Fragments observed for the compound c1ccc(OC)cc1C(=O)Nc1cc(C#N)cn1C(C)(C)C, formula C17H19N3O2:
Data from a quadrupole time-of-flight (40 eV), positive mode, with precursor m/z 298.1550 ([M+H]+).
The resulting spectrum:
S (>30%): 135.045 [C8H7O2+],134.036 [C6H4N3O+]. M (5-30%): 77.039 [C6H5+],107.050 [C7H7O+],242.097,160.039,224.095. W (<5%): 133.066.
Collision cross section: 174.7
